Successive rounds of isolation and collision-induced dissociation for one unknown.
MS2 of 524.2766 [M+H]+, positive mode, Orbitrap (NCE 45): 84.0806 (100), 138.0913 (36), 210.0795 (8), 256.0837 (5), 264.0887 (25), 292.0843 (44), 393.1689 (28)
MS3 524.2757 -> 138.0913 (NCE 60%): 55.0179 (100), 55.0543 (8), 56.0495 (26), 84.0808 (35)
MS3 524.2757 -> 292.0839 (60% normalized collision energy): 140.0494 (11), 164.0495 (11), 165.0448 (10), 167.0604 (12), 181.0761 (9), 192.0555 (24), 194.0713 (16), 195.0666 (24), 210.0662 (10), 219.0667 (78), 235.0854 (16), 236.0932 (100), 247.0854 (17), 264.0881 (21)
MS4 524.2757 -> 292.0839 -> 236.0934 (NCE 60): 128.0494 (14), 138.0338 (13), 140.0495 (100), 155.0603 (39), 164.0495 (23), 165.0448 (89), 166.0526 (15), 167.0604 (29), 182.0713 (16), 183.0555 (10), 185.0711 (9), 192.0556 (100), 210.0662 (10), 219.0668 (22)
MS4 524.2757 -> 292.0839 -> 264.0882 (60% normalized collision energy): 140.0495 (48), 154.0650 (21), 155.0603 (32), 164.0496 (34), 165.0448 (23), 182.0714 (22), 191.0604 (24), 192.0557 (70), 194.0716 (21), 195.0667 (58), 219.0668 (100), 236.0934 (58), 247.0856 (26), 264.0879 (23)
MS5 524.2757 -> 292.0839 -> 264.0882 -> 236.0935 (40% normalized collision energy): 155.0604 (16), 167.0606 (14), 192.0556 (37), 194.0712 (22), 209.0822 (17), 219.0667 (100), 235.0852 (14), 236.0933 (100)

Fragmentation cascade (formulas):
C30H34N7O2+ -(C22H22N6O)-> C8H12NO+
Question: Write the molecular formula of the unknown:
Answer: C30H33N7O2
Question: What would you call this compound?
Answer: Discontinued See A191400
Question: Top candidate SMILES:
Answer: C=CC(=O)N1CCCC(n2nc(-c3cccc(C(=O)Nc4ccc(C(C)C)c(C)c4)c3)c3c(N)ncnc32)C1
